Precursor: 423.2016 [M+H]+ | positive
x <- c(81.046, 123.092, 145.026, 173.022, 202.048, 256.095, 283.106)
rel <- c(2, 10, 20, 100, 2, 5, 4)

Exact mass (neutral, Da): 422.1930. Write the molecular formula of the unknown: C21H25F3N4O2. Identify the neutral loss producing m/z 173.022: C13H22N4O. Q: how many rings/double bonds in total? 10. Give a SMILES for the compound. CC(CNC(=O)C1CCN(C(=O)c2ccc(C(F)(F)F)cc2)CC1)Cn1cccn1. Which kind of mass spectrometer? Bruker timsTOF Pro 2. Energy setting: 60 eV. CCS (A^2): 192.3.
